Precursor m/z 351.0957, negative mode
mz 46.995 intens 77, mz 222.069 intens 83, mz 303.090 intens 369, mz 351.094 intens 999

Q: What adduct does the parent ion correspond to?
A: [M-H]-
Q: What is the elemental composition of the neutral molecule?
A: C15H20N4O2S2
Q: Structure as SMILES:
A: CSCCC(C(=O)Nc1nnc(C2CCCO2)s1)n1cccc1
Q: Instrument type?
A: Orbitrap ID-X
Q: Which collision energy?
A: 20% (normalized)
